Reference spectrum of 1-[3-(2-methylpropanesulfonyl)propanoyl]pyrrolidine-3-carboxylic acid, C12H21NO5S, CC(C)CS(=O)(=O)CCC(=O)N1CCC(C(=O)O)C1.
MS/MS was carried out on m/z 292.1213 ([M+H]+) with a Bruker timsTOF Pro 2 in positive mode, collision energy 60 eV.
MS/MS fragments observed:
98.061 / 1.00
70.066 / 0.42
116.071 / 0.26
110.061 / 0.14
87.028 / 0.11
68.050 / 0.08
69.034 / 0.08
83.050 / 0.08
87.045 / 0.07
114.057 / 0.04
86.061 / 0.03
126.092 / 0.03
96.044 / 0.03
82.029 / 0.03
74.990 / 0.02
124.039 / 0.02
Ion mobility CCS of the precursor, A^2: 167.2
